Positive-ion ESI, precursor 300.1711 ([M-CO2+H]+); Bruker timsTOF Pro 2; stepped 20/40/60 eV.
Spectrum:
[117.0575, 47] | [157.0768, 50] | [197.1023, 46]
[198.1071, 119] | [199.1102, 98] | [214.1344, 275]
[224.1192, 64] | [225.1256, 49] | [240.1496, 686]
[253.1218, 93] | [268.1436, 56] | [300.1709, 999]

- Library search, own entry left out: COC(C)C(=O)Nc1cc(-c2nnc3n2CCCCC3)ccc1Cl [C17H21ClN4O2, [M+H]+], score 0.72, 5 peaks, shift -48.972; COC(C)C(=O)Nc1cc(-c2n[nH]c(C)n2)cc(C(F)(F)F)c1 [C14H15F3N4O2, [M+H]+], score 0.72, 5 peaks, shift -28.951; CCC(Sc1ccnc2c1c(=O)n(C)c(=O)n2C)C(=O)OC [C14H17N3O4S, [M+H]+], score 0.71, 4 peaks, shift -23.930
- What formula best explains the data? C18H21N3O4
- Precursor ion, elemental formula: C17H22N3O2+
- Report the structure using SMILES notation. COC(C)(C(=O)O)C(=O)Nc1cccc(-c2cn3c(n2)CCCC3)c1
